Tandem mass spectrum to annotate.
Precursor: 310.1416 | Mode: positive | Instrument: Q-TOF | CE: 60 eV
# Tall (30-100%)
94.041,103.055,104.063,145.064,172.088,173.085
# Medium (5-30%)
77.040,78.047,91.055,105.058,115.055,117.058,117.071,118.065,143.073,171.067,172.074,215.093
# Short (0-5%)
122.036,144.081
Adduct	[M+H]+
Formula	C15H15N7O
Smiles	CC(NC(=O)c1nccnc1N)c1ccc(-n2ccnn2)cc1
Name	3-amino-N-{1-[4-(1H-1,2,3-triazol-1-yl)phenyl]ethyl}pyrazine-2-carboxamide
